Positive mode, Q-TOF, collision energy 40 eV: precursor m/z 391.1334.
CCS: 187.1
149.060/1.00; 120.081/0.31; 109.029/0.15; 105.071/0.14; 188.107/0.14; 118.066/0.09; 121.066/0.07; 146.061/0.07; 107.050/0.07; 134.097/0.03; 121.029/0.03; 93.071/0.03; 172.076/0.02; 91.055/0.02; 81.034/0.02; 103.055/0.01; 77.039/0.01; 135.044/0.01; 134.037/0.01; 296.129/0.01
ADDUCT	[M+H]+
NEUTRAL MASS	390.1249
CANDIDATE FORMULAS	C19H22N2O5S (+3.0 ppm), C22H19ClN4O (+3.5 ppm), C14H20F2N6O3S (-6.3 ppm); 150 CHNOPSFCl formulas within 10 ppm
FORMULA	C19H22N2O5S
GROUPS	amide, sulfonamide, benzene ring
SMILES	CNS(=O)(=O)Cc1ccccc1CNC(=O)C1Oc2ccccc2OC1C
